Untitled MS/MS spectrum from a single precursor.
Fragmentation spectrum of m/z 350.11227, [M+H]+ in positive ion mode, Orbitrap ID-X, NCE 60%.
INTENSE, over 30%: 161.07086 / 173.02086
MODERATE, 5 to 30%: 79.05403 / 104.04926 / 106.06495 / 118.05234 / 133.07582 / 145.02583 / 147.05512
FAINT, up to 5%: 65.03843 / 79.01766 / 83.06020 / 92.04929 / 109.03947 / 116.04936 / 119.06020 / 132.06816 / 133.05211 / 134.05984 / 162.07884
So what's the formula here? C17H14F3N3O2
Structural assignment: Cn1nccc1-c1ccc(CNC(=O)c2ccccc2C(F)(F)F)o1
